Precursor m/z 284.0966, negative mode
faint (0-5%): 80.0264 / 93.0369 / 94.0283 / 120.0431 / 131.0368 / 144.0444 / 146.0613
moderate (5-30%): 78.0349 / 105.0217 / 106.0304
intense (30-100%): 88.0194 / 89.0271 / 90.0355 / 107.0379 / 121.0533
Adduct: [M-H]-
Neutral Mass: 285.1035
Formula: C13H19NO4S
Fragments: 121.0533 C7H7NO-, 107.0379 C6H5NO-, 106.0304 C6H4NO-, 105.0217 C6H3NO-, 90.0355 C6H4N-, 89.0271 C6H3N-, 88.0194 C6H2N-, 78.0349 C5H4N-
Smiles: C1CCCC(CS(=O)(=O)Nc2cccc(OC)c2)O1
Name: N-(3-methoxyphenyl)-1-(oxan-2-yl)methanesulfonamide
Instrument: Bruker timsTOF Pro 2
Collision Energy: 60 eV
Ccs: 167.1
